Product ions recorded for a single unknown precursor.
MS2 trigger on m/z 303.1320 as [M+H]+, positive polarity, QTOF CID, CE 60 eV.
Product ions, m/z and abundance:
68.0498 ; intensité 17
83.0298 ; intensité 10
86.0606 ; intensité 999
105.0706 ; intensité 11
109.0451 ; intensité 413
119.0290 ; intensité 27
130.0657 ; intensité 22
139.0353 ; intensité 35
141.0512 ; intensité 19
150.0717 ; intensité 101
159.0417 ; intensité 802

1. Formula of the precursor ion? C14H18F3N2O2+
2. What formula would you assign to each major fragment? 159.0417 C8H6F3+, 109.0451 C7H6F+, 86.0606 C4H8NO+
3. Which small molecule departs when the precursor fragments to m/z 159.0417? C6H12N2O2
4. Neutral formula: C14H17F3N2O2
5. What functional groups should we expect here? amide; secondary amine; benzene ring; morpholine; trifluoromethyl
6. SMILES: CN(Cc1ccccc1C(F)(F)F)C(=O)C1COCCN1
7. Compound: N-methyl-N-{[2-(trifluoromethyl)phenyl]methyl}morpholine-3-carboxamide
